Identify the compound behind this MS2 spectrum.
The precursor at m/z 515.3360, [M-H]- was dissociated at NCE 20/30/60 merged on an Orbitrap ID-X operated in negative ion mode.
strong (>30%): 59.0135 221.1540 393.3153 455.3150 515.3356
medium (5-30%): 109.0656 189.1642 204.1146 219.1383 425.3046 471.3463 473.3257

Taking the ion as [M-H]-, the neutral mass is 515.3360 + 1.0073 = 516.3433 Da.
Got 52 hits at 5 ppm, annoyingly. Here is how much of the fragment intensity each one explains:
C24H45FN6O5 -0.5 ppm, 100%
C25H49N4O5P -1.5 ppm, 100%
C31H48O6 -3.5 ppm, 100%
Fragment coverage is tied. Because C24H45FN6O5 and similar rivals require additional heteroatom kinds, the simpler C31H48O6 is chosen (-3.5 ppm; RDBE 8).
Identify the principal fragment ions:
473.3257 C29H45O5-, loss of ketene (C2H2O)
471.3463 C30H47O4-, loss of carbon dioxide (CO2)
455.3150 C29H43O4-, loss of acetic acid (C2H4O2)
393.3153 C28H41O-, loss of C3H6O5
221.1540 C14H21O2-, loss of C17H26O4
219.1383 C14H19O2-, loss of C17H28O4
189.1642 C14H21-, loss of C17H26O6
109.0656 C7H9O-, loss of C24H38O5
59.0135 C2H3O2-, loss of C29H44O4; acetate or sugar cross-ring ion
Q: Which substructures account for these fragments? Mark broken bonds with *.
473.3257 *OC1CC2(C)C(CC(O)C3C4(C)CCC(O)C(C)C4CCC32C)C1=C(CCC=C(C)C)C(=O)O
471.3463 *C(CCC=C(C)C)=C1C(OC(C)=O)CC2(C)C1CC(O)C1C3(C)CCC(O)C(C)C3CCC12C
455.3150 *C1CC2(C)C(CC(O)C3C4(C)CCC(O)C(C)C4CCC32C)C1=C(CCC=C(C)C)C(=O)O
221.1540 *C(O)C1C(*)(C)CCC2C(C)C(O)CCC21C
Thus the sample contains fusidic acid (C31H48O6), drawn as CC(=O)OC1CC2(C)C(CC(O)C3C4(C)CCC(O)C(C)C4CCC32C)C1=C(CCC=C(C)C)C(=O)O.
State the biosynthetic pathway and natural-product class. Terpenoids / Triterpenoids
